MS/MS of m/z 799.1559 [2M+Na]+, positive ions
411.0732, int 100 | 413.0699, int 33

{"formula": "C19H17ClN2O5", "precursor_ion": "C38H34Cl2N4NaO10+", "instrument": "Bruker timsTOF Pro 2", "collision_energy": "40 eV", "ccs": "282.8"}
